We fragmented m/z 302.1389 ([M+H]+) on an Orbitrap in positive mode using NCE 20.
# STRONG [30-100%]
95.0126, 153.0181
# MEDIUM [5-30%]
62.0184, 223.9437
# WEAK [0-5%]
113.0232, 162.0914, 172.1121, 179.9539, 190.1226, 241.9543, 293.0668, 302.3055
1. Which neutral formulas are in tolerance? C17H19NO4 (+0.7 ppm), C10H19N7O2S (-1.6 ppm), C12H20ClN5O2 (+3.6 ppm), C18H15N5 (-3.7 ppm); 14 CHNOPSFCl formulas within 5 ppm
2. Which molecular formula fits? C17H19NO4
3. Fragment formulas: 153.0181 C7H5O4+; 113.0232 C5H5O3+; 95.0126 C5H3O2+
4. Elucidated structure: CCc1cccc(CC)c1NC(=O)COC(=O)c1ccco1
5. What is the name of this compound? 2-(2,6-diethylanilino)-2-oxoethyl 2-furoate
